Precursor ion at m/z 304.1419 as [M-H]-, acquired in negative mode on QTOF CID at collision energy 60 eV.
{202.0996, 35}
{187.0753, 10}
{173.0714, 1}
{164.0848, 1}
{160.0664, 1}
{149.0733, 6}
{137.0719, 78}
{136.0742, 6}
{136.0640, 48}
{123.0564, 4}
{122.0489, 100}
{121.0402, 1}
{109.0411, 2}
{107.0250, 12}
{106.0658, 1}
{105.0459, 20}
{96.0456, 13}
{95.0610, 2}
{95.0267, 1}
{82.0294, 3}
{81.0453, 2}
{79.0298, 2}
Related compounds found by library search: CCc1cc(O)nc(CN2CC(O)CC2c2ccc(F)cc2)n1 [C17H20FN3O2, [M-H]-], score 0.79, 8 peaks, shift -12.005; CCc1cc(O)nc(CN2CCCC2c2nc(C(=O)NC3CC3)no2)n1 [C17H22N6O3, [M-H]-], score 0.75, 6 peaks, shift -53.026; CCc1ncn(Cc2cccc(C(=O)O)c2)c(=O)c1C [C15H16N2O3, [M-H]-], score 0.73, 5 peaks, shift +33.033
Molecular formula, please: C14H19N5O3
Top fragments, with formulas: 202.0996 C11H12N3O-; 137.0719 C7H9N2O-; 105.0459 C6H5N2-
Molecular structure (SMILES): Oc1cc(CC)nc(CN2CC(O)CC2c2nc(C)no2)n1
